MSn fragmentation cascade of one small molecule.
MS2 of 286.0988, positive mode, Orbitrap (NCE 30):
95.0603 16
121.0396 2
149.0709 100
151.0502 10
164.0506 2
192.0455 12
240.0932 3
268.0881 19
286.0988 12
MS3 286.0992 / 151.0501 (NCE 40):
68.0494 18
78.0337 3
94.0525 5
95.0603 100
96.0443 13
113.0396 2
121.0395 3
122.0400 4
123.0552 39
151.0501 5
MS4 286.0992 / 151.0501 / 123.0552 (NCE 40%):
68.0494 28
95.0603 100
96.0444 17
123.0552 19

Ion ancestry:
C15H13FN3O2+, minus C8H6FN gives C7H7N2O2+, minus CO gives C6H7N2O+
Question: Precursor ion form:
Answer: [M+H]+
Question: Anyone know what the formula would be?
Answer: C15H12FN3O2
Question: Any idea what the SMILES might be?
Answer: O=C(Nc1cccnc1)C1CC(c2ccc(F)cc2)=NO1
